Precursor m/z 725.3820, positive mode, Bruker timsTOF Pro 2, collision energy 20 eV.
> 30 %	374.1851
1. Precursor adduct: [2M+Na]+
2. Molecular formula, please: C18H26FN3O3
3. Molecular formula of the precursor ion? C36H52F2N6NaO6+
4. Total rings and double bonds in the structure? 7
